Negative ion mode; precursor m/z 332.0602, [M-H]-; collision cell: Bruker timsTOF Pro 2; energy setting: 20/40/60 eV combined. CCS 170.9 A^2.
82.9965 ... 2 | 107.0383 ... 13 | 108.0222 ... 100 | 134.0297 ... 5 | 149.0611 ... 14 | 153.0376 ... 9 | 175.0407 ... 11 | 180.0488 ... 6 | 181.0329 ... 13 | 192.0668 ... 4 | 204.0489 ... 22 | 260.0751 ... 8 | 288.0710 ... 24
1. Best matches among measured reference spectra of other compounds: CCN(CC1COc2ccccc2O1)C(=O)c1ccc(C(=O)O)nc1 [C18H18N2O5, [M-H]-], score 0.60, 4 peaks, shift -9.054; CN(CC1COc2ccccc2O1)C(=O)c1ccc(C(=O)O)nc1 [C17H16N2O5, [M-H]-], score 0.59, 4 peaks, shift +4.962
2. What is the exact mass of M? 333.0671
3. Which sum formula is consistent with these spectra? C16H15NO5S
4. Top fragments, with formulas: 288.0710 C15H14NO3S-, 260.0751 C14H14NO2S-, 192.0668 C10H10NO3-, 181.0329 C9H9O2S-, 180.0488 C9H10NOS-, 175.0407 C10H7O3-, 149.0611 C9H9O2-, 108.0222 C6H4O2-
5. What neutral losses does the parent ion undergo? CO2 (carbon dioxide) to 288.0710
6. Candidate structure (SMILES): CC1Oc2ccccc2OC1C(=O)NCc1ccc(C(=O)O)s1
